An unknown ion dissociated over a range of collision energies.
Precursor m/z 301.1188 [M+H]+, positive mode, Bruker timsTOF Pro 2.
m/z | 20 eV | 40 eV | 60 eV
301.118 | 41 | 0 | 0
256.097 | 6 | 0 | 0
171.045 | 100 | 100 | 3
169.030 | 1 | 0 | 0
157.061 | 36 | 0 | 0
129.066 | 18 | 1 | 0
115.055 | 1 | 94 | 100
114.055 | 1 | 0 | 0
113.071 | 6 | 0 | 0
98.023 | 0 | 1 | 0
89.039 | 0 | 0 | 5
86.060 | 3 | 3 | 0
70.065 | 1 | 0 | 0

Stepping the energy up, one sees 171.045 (C11H7O2+) lose its lead to 115.055 (C9H7+).
Question: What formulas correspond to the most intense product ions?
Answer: 171.045 C11H7O2+; 157.061 C6H9N2O3+; 129.066 C5H9N2O2+; 115.055 C9H7+
Question: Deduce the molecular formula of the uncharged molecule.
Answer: C16H16N2O4
Question: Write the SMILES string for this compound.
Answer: NC(=O)C1(O)CCN(C(=O)c2ccc(-c3ccccc3)o2)C1
